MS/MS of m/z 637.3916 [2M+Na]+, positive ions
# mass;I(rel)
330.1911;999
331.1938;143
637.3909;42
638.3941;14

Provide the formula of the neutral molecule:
C15H25N5O2
Major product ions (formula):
330.1911 C15H25N5NaO2+
Which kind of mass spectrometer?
Bruker timsTOF Pro 2
CE:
20 eV
CCS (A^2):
261.9
